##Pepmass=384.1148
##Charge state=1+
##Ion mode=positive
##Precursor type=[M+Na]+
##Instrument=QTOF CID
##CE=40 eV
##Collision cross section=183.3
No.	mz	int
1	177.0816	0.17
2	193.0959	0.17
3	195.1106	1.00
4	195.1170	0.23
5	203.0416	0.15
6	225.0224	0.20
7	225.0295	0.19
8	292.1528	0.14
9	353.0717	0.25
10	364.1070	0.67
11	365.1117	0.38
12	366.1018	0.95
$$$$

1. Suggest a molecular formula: C15H18F3N3O4
2. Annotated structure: O=C(NC)C1(COC)CCCN1C(=O)c1ccc(C(F)(F)F)c(=O)[nH]1
